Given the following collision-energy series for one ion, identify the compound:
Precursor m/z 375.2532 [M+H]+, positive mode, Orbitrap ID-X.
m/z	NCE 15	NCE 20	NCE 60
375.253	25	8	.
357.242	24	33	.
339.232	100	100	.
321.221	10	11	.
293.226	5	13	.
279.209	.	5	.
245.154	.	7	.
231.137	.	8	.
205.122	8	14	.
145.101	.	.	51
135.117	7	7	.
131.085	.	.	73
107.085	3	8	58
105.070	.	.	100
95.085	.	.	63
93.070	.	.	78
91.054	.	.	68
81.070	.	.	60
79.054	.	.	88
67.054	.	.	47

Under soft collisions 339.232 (C23H31O2+) leads; under hard collisions 105.070 (C8H9+) leads.
What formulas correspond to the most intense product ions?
357.242 C23H33O3+, 339.232 C23H31O2+, 321.221 C23H29O+, 293.226 C22H29+, 205.122 C13H17O2+, 145.101 C11H13+, 131.085 C10H11+, 107.085 C8H11+
Deduce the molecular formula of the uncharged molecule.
C23H34O4
NP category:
Terpenoids / Steroids / Cardenolides
Please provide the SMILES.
CC12CCC(O)CC1CCC1C2CCC2(C)C(C3=CC(=O)OC3)CCC12O
Q: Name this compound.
Uzarigenin
